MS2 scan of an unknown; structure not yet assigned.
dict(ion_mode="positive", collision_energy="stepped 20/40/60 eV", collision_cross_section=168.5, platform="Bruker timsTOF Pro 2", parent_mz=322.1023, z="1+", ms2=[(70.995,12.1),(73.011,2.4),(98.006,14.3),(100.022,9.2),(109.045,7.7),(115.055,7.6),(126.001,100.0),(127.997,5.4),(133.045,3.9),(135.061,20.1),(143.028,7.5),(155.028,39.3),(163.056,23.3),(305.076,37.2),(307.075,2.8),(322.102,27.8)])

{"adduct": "[M+H]+", "formula": "C15H16FN3O2S", "smiles": "Cc1ncsc1C(=O)NCC(Cc1ccc(F)cc1)C(N)=O"}
